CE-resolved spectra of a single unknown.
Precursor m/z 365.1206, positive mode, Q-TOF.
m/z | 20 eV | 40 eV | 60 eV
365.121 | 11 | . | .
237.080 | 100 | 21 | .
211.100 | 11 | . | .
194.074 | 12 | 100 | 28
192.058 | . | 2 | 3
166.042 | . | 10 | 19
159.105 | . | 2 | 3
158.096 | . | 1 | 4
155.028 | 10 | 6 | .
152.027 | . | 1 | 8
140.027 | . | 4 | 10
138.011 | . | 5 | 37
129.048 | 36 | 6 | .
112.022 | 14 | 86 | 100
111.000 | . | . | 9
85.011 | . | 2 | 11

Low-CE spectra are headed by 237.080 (C12H14ClN2O+); high-CE spectra are headed by 112.022 (C5H6NS+).
Adduct: [M+H]+
Fragments: 237.080 C12H14ClN2O+, 211.100 C11H16ClN2+, 194.074 C11H13ClN+, 166.042 C9H9ClN+, 140.027 C7H7ClN+, 138.011 C7H5ClN+, 129.048 C5H9N2S+, 112.022 C5H6NS+
Formula: C17H21ClN4OS
Smiles: Cc1cnc(CNC(=O)NC2CCCN(c3ccccc3Cl)C2)s1
